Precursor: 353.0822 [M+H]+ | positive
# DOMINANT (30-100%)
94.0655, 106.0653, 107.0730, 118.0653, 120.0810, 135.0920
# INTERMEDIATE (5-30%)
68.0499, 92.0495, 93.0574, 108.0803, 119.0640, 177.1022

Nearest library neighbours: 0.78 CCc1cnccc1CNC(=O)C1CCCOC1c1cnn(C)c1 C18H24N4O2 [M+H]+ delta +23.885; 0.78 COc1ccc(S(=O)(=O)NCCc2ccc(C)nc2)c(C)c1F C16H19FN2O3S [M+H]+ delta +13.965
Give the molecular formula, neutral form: C17H18Cl2N2O2
Neutral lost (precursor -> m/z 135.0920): C9H8Cl2O2
Please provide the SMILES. c1(C)ccncc1CN(C)C(=O)C(C)Oc1cccc(Cl)c1Cl
Name: 2-(2,3-dichlorophenoxy)-N-methyl-N-[(4-methylpyridin-3-yl)methyl]propanamide
MS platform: Bruker timsTOF Pro 2
Which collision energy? 60 eV
CCS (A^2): 173.8
